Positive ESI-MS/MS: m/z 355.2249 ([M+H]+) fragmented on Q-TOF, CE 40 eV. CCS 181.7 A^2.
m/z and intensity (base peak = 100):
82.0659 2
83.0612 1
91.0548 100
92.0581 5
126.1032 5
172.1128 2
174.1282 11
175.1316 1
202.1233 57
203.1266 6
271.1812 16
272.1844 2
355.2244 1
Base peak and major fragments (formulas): 271.1812 C17H23N2O+, 202.1233 C13H16NO+, 91.0548 C7H7+
Which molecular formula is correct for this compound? C19H26N6O
Identified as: (3R,4S)-1-(1-benzylpiperidine-4-carbonyl)-4-(1H-1,2,3-triazol-1-yl)pyrrolidin-3-amine
What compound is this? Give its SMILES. NC1CN(C(=O)C2CCN(Cc3ccccc3)CC2)CC1n1ccnn1
